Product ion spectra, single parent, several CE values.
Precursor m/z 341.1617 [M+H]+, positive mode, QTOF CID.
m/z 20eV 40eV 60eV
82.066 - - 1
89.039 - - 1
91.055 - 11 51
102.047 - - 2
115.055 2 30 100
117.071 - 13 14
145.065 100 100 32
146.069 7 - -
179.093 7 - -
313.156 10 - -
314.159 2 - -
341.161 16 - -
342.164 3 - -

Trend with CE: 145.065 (C10H9O+) dominant early, 115.055 (C9H7+) dominant late.
Which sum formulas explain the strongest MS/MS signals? 145.065 C10H9O+; 117.071 C9H9+; 115.055 C9H7+; 91.055 C7H7+. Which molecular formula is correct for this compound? C18H20N4O3. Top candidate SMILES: C(=O)(O)C1CC(NC(=O)c2ccc(C3CC3)cc2)C(n2ccnn2)C1.
